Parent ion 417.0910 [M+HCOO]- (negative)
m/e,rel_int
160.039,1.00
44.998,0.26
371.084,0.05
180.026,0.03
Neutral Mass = 372.0922
Candidate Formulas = C19H14F2N2O4 (+1.7 ppm), C16H19Cl2FN4O (+2.2 ppm), C22H13F5 (-2.5 ppm), C22H13FN2O3 (+4.8 ppm); 73 CHNOPSFCl formulas within 5 ppm
Formula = C19H14F2N2O4
Fragments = 371.084 C19H13F2N2O4-, 44.998 CHO2-
Rdbe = 13
Smiles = c1(COC(=O)CNC(=O)c2ccccc2)cc(-c2ccc(F)cc2F)on1
Instrument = Orbitrap ID-X
Collision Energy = NCE 20
